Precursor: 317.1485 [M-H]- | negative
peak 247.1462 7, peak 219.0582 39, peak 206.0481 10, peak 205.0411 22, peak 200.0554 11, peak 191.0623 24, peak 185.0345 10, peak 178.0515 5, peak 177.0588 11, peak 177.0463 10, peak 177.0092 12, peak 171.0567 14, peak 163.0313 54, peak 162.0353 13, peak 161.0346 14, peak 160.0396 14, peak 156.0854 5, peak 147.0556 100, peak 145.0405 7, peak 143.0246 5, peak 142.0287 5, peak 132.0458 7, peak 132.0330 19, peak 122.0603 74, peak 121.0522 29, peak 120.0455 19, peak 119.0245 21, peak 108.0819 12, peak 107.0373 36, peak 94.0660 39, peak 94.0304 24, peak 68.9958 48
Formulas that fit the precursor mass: C15H21F3N2O2 (+0.8 ppm), C8H21F3N8S (-1.3 ppm), C10H24F2N4O3S (+6.5 ppm); 33 CHNOPSFCl formulas within 10 ppm
Which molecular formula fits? C15H21F3N2O2
Major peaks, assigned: 219.0582 C11H8FN2O2-; 147.0556 C8H7N2O-; 122.0603 C7H8NO-; 121.0522 C7H7NO-; 107.0373 C6H5NO-; 94.0660 C6H8N-; 94.0304 C5H4NO-; 68.9958 CF3-
List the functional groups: amide; pyridine; trifluoromethyl
SMILES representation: CCc1cc(C(=O)NC(CC(C)(C)C)C(F)(F)F)cc(=O)[nH]1
Molecule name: 6-ethyl-2-oxo-N-(1,1,1-trifluoro-4,4-dimethylpentan-2-yl)-1,2-dihydropyridine-4-carboxamide
Instrument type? Bruker timsTOF Pro 2
CE: 60 eV
CCS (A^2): 176.5
